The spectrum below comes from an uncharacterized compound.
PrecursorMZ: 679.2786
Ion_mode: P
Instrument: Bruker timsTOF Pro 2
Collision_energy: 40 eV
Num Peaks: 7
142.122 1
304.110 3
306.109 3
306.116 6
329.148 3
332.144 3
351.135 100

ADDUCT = [2M+Na]+
FORMULA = C15H24N2O4S
NAME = 2-(4-methoxybenzenesulfonamido)-N,N,4-trimethylpentanamide
SMILES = c1cc(S(=O)(=O)NC(CC(C)C)C(=O)N(C)C)ccc1OC
